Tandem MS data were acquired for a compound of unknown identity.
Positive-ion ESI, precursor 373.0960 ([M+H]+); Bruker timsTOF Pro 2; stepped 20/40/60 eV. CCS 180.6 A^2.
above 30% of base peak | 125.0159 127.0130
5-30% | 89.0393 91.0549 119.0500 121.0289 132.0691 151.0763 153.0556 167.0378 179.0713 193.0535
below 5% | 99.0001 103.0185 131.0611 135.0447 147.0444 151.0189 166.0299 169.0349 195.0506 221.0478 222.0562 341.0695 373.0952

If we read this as [M+H]+, the neutral should be 373.0960 - 1.0073 = 372.0887 Da.
Accurate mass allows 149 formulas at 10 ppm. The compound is C19H17ClN2O4 (+2.8 ppm, 12 rings plus double bonds).
So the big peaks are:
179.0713 C10H11O3+, loss of C9H7ClN2O
167.0378 C8H8ClN2+, loss of C11H10O4
132.0691 C8H8N2+, loss of C11H10ClO4
125.0159 C7H6Cl+, loss of C12H12N2O4; chlorobenzyl
121.0289 C7H5O2+, loss of C12H13ClN2O2
Fragment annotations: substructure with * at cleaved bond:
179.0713 *C(C)Oc1ccc(C(=O)OC)cc1
125.0159 *Cc1ccc(Cl)cc1
Pretty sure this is o1nc(Cc2ccc(Cl)cc2)nc1C(C)Oc1ccc(C(=O)OC)cc1 - formula checks out as C19H17ClN2O4.
